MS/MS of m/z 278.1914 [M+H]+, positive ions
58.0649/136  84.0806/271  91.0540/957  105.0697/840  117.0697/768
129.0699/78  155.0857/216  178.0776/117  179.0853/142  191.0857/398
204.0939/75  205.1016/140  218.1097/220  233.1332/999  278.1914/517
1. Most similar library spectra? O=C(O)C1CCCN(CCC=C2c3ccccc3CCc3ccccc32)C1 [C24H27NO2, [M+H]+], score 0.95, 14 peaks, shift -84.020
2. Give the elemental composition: C20H23N
3. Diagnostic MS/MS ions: 91.0540 = benzyl/tropylium, 58.0649 = dimethyliminium
4. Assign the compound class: Benzenoids > Dibenzocycloheptenes
5. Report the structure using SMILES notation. CN(C)CCC=C1c2ccccc2CCc2ccccc21
6. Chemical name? amitriptyline
7. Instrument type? Orbitrap ID-X
8. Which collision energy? NCE 30
